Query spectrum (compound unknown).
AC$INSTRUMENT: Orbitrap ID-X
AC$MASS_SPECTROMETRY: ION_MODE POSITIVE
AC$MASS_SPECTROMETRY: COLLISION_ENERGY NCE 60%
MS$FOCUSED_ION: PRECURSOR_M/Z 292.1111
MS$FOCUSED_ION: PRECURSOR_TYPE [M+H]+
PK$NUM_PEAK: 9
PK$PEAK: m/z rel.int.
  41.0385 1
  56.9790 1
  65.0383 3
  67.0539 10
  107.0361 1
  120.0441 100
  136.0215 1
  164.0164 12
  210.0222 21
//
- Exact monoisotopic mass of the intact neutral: 291.1041
- Ion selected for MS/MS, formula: C14H18N3O2S+
- For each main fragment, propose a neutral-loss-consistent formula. 164.0164 C8H6NOS+; 67.0539 C5H7+; 65.0383 C5H5+
- Annotate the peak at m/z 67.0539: C5H7+
- Determine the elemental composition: C14H17N3O2S
- Can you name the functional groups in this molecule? amide; primary amine; furan; thiazole
- Propose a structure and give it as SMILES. Cc1ccc(-c2nc(C(=O)NCC(N)C3CC3)cs2)o1
